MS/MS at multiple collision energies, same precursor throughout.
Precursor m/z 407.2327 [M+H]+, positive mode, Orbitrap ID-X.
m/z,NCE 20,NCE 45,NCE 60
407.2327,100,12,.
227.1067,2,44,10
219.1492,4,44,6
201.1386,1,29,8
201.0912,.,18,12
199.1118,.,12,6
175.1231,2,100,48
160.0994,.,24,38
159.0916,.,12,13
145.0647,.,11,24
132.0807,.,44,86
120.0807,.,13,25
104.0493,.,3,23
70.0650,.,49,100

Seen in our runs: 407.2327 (C25H31N2O3+) tops the low-energy scan, 70.0650 (C4H8N+) tops the high-energy scan.
1. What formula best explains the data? C25H30N2O3
2. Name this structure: 1-(4-phenyl-1-piperazinyl)-3-(6,7,8,9-tetrahydrodibenzo[b,d]furan-2-yloxy)-2-propanol
3. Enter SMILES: OC(COc1ccc2oc3c(c2c1)CCCC3)CN1CCN(c2ccccc2)CC1
